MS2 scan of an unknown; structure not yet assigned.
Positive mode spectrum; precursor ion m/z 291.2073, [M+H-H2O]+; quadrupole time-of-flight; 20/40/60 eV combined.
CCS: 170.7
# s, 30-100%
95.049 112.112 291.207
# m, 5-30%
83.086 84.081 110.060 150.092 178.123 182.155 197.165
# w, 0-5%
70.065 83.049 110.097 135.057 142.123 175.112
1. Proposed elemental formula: C17H28N2O3
2. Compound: 1-[3-ethyl-4-({[5-(hydroxymethyl)furan-2-yl]methyl}amino)piperidin-1-yl]-2-methylpropan-1-one
3. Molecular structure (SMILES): CCC1CN(C(=O)C(C)C)CCC1NCc1ccc(CO)o1
